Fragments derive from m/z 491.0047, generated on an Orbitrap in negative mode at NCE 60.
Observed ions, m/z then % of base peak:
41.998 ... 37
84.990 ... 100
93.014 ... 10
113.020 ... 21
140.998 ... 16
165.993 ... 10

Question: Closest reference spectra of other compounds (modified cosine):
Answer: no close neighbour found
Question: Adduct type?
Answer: [M-H]-
Question: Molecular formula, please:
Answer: C17H9ClF8N2O4
Question: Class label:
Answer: Benzenoids / Phenol ethers
Question: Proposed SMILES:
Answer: O=C(NC(=O)c1c(F)cccc1F)Nc1ccc(OC(F)(F)C(F)OC(F)(F)F)c(Cl)c1
Question: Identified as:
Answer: Novaluron
